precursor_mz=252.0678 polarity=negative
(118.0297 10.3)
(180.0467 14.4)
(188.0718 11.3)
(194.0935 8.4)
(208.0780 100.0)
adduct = [M-H]-
formula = C12H12FNO4
neutral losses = CO2 (carbon dioxide) to 208.0780
rdbe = 7
smiles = O=C(O)c1ccc(F)c(NC(=O)C2CCCO2)c1
name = 4-fluoro-3-[(2S)-oxolane-2-amido]benzoic acid
instrument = Orbitrap ID-X
collision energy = NCE 30%
